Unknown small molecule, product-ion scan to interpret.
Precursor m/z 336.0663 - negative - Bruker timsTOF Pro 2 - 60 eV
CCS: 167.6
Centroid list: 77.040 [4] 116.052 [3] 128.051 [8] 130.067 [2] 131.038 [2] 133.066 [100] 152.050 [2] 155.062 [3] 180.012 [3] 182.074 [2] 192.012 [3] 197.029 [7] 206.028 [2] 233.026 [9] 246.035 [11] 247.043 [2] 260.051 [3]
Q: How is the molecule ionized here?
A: [M-H]-
Q: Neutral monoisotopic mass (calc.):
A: 337.0732
Q: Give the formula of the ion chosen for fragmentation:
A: C14H14N3O5S-
Q: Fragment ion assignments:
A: 246.035 C11H8N3O2S-, 197.029 C9H9O3S-, 133.066 C9H9O-
Q: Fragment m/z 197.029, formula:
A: C9H9O3S-
Q: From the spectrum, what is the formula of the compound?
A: C14H15N3O5S
Q: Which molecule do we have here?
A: 4-(3,4-dihydro-2H-1-benzopyran-8-sulfonamido)-1-methyl-1H-pyrazole-5-carboxylic acid
Q: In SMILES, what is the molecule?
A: Cn1ncc(NS(=O)(=O)c2cccc3c2OCCC3)c1C(=O)O
